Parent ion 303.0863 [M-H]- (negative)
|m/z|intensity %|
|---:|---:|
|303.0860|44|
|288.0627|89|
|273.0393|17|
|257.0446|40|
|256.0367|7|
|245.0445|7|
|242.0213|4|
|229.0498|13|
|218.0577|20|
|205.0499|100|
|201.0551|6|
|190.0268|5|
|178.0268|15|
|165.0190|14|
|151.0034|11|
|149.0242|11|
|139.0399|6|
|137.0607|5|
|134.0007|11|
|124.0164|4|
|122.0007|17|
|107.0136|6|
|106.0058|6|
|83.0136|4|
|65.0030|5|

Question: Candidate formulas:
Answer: C9H19ClF2N4OS (-0.1 ppm), C11H16F4O5 (+0.6 ppm), C16H16O6 (-3.7 ppm), C8H18ClFN4O5 (-4.6 ppm); 26 CHNOPSFCl formulas within 5 ppm
Question: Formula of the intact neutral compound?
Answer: C16H16O6
Question: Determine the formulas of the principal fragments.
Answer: 288.0627 C15H12O6-, 257.0446 C14H9O5-, 218.0577 C12H10O4-, 205.0499 C11H9O4-, 122.0007 C6H2O3-
Question: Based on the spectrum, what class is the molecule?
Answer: Organoheterocyclic compounds > Benzofurans
Question: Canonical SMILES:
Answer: C12(Oc3cc(OC)cc(O)c3C1=O)C(OC)=CC(=O)CC2C
Question: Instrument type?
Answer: Orbitrap ID-X
Question: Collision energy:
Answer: NCE 45%
